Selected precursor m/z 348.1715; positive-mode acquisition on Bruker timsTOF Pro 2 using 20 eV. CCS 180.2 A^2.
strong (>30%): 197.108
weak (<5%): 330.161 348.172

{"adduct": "[M+H]+", "candidate_formulas": "C14H21N9S (+0.5 ppm), C21H21N3O2 (+2.4 ppm), C13H25F4N3OS (-3.5 ppm); 52 CHNOPSFCl formulas within 10 ppm", "formula": "C21H21N3O2", "smiles": "CC(=O)Nc1ccccc1OCc1nn(-c2ccccc2)c2c1CCC2"}
